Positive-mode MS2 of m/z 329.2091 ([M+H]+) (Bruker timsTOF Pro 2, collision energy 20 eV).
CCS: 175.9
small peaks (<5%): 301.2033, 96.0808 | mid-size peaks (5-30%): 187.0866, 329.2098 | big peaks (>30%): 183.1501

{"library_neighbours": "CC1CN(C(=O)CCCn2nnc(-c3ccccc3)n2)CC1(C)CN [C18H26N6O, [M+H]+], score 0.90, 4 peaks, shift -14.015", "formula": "C17H24N6O", "smiles": "CC1CC(N)CCN1C(=O)CCCn1nnc(-c2ccccc2)n1"}
